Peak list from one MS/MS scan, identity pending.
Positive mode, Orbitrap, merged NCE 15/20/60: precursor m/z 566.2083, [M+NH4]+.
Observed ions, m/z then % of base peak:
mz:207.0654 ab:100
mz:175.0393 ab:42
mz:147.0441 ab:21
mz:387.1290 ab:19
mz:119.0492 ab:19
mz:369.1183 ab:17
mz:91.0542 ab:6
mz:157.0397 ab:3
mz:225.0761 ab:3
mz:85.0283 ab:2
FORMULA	C23H32O15
SMILES	COc1cc(C=CC(=O)OCC2OC(OC3(CO)OC(CO)C(O)C3O)C(O)C(O)C2O)cc(OC)c1O
NAME	Sibiricose A1
MAIN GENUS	Polygala
